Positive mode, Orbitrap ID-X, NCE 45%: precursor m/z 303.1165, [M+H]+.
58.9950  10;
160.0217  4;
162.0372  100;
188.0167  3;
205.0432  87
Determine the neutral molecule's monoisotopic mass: 302.1089
Which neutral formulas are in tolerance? C11H21F2O5P (-0.8 ppm), C16H18N2O2S (+1.1 ppm), C12H21ClF2O4 (-1.4 ppm); 24 CHNOPSFCl formulas within 5 ppm
Deduce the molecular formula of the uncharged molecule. C16H18N2O2S
Give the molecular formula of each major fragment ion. 205.0432 C10H9N2OS+, 188.0167 C10H6NOS+, 162.0372 C9H8NS+, 160.0217 C9H6NS+
In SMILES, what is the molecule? CC1(NC(=O)c2cnc(-c3ccccc3)s2)CCOCC1
